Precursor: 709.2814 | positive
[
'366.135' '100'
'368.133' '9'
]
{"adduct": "[2M+Na]+", "neutral_mass": "343.1453", "formula": "C16H25NO5S", "instrument": "Bruker timsTOF Pro 2", "collision_energy": "20/40/60 eV combined", "ccs": "272.4"}
